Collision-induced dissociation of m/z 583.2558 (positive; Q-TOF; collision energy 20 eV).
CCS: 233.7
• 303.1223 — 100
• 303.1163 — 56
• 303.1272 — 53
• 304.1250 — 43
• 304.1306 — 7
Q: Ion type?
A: [2M+Na]+
Q: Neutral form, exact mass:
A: 280.1324
Q: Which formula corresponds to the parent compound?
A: C16H16N4O
